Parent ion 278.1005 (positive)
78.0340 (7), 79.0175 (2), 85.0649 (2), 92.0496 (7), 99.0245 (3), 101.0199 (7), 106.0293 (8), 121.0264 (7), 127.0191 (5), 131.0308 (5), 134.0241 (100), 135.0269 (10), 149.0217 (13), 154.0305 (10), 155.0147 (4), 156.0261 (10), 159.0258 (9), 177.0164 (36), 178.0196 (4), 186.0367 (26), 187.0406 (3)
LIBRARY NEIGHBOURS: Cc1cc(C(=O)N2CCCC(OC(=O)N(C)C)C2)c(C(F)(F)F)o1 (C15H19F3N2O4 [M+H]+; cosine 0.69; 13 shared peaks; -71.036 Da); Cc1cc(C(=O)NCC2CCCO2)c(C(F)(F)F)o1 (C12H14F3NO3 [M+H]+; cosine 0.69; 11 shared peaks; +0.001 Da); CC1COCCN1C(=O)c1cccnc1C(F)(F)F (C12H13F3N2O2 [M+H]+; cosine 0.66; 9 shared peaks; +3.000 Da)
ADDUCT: [M+H]+
NEUTRAL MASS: 277.0926
CANDIDATE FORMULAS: C12H14F3NO3 (+2.3 ppm), C10H19N3O2S2 (+4.9 ppm), C6H17ClFN5O4 (-7.5 ppm); 24 CHNOPSFCl formulas within 10 ppm
FORMULA: C12H14F3NO3
SMILES: c1(C)cc(C(=O)N2CC(C)(CO)C2)c(C(F)(F)F)o1
INSTRUMENT: Bruker timsTOF Pro 2
COLLISION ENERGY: 40 eV
CCS: 154.4
